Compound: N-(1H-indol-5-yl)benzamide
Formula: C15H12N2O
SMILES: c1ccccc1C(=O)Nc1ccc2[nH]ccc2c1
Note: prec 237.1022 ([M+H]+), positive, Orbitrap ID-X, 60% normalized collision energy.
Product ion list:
51.0228 20
53.0384 40
77.0383 230
95.0489 623
104.0492 20
105.0333 999
131.0603 72
134.0599 39
